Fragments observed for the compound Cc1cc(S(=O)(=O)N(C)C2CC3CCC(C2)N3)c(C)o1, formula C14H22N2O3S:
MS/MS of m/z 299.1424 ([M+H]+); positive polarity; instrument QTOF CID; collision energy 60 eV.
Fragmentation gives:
65.0389(27%) [C5H5+]
67.0545(100%) [C5H7+]
68.0497(26%) [C4H6N+]
69.0578(12%) [C4H7N+]
77.0388(17%) [C6H5+]
80.0505(7%) [C5H6N+]
81.0567(4%) [C5H7N+]
82.0653(52%) [C5H8N+]
83.0737(8%) [C5H9N+]
84.0810(93%) [C5H10N+]
91.0543(17%) [C7H7+]
93.0583(6%) [C6H7N+]
93.0693(3%) [C7H9+]
94.0641(10%) [C6H8N+]
95.0495(3%) [C6H7O+]
95.0723(5%) [C6H9N+]
108.0811(20%) [C7H10N+]
110.0981(3%) [C7H12N+]
111.0451(16%)
122.0980(3%) [C8H12N+]
CCS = 172.7
